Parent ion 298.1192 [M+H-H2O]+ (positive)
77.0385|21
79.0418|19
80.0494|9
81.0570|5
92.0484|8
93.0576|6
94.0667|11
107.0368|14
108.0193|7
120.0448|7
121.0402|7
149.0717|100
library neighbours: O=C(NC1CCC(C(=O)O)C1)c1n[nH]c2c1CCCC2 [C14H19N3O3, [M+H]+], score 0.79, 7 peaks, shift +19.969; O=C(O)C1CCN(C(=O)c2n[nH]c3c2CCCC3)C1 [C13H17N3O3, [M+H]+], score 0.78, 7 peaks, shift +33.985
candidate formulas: C9H17N9O2S (-0.3 ppm), C16H17N3O4 (+1.8 ppm), C12H23ClFNO5 (-7.6 ppm), C16H18ClN5 (-8.2 ppm), C9H22FN5O2S2 (+8.2 ppm); 43 CHNOPSFCl formulas within 10 ppm
formula: C16H17N3O4
fragments: 149.0717 C8H9N2O+; 79.0418 C5H5N+; 77.0385 C6H5+
diagnostic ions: 77.0385 = phenyl
groups: carboxylic acid; amide; methoxy; benzene ring; pyrazole
smiles: COc1cc(NC(=O)c2n[nH]c3c2CCCC3)ccc1C(=O)O
name: 2-methoxy-4-(4,5,6,7-tetrahydro-1H-indazole-3-amido)benzoic acid
instrument: Bruker timsTOF Pro 2
collision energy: 60 eV
ccs: 170.6
